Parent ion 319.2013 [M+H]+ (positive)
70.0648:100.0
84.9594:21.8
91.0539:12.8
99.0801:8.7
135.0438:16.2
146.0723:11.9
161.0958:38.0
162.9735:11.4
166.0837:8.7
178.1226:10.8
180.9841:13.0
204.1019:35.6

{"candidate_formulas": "C18H26N2O3 (-1.0 ppm), C13H27ClN6O (+1.7 ppm), C15H27FN2O4 (-4.6 ppm); 10 CHNOPSFCl formulas within 5 ppm", "formula": "C18H26N2O3", "fragments": "204.1019 C12H14NO2+, 178.1226 C11H16NO+, 161.0958 C11H13O+, 146.0723 C10H10O+, 99.0801 C6H11O+, 91.0539 C7H7+, 70.0648 C4H8N+", "rdbe": "7", "smiles": "C1CCC(c2ccc(OC)cc2)N1C(=O)NCC1CCOCC1", "instrument": "Orbitrap ID-X", "collision_energy": "NCE 20/30/60 merged"}
